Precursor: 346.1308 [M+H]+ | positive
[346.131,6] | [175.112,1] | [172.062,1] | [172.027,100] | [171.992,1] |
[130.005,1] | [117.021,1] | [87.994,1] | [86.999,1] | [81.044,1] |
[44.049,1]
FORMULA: C18H20ClN3O2
PRECURSOR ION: C18H21ClN3O2+
FRAGMENTS: 172.027 C6H7ClN3O+
RDBE: 10
SMILES: c1nn(C)c(=O)c(Cl)c1N1CC=C(c2ccc(OCC)cc2)CC1
INSTRUMENT: Orbitrap ID-X
COLLISION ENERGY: merged NCE 20/30/60
